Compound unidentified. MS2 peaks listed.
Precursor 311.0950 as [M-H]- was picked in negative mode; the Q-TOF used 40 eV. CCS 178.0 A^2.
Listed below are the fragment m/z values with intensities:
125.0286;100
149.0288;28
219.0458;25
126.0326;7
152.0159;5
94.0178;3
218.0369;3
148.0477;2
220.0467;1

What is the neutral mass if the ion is [M-H]-? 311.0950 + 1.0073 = 312.1023 Da.
Formula: C16H13FN4O2, +0.1 ppm, RDBE 12 (one of 50 candidates at 10 ppm).
Product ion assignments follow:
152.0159 C7H3FNO2-, loss of C9H9N3
94.0178 C4H2N2O-, loss of C12H10FN2O
For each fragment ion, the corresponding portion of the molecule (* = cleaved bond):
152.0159 *Oc1ccc(NC(*)=O)cc1F
94.0178 *C(=O)c1cc[nH]n1
Match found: C16H13FN4O2 / O=C(Nc1ccc(OCc2ccccn2)c(F)c1)c1cc[nH]n1
